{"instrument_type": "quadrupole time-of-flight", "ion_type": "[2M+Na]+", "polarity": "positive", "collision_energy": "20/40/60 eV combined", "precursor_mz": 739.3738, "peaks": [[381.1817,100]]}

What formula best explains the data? C18H23FN6O
